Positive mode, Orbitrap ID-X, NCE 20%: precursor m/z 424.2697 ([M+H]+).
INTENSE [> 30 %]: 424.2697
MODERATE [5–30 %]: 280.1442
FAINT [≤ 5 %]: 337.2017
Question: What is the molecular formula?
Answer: C24H33N5O2
Question: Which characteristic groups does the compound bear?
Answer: amide, tertiary amine, benzene ring, piperidine, morpholine
Question: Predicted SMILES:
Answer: Cc1ccc(-c2ccc(N3CCCC(C(=O)NCCCN4CCOCC4)C3)nn2)cc1
Question: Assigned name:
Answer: 1-[6-(4-METHYLPHENYL)PYRIDAZIN-3-YL]-N-[3-(MORPHOLIN-4-YL)PROPYL]PIPERIDINE-3-CARBOXAMIDE
